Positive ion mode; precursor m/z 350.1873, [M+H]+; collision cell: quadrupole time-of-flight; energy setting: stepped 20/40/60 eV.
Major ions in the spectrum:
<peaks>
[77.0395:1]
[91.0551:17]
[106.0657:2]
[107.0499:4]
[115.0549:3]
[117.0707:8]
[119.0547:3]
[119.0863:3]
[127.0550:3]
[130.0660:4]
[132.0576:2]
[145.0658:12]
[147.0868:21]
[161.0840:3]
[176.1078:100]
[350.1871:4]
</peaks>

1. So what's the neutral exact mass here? 349.1790
2. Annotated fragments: 176.1078 C11H14NO+; 145.0658 C10H9O+; 130.0660 C9H8N+; 127.0550 C10H7+; 119.0863 C9H11+; 117.0707 C9H9+; 107.0499 C7H7O+; 91.0551 C7H7+
3. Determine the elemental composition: C21H23N3O2
4. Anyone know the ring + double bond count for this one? 12
5. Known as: N-{[3-(2-phenylethyl)-1,2,4-oxadiazol-5-yl]methyl}-2,3,4,5-tetrahydro-1-benzoxepin-3-amine
6. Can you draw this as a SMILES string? c1(CCc2noc(CNC3CCc4ccccc4OC3)n2)ccccc1
